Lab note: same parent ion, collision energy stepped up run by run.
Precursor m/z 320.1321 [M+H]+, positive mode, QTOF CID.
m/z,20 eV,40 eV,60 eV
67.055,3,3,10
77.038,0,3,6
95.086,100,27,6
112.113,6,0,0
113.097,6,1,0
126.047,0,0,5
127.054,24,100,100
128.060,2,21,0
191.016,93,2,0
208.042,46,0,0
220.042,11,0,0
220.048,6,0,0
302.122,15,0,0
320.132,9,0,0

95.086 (C7H11+) is most intense at low collision energy but is overtaken by 127.054 (C10H7+) at high collision energy.
{"fragments": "302.122 C17H20NO2S+; 220.042 C11H10NO2S+; 208.042 C10H10NO2S+; 191.016 C10H7O2S+; 127.054 C10H7+; 95.086 C7H11+; 67.055 C5H7+", "formula": "C17H21NO3S", "smiles": "O=S(=O)(NCC1CCCC(O)C1)c1ccc2ccccc2c1"}
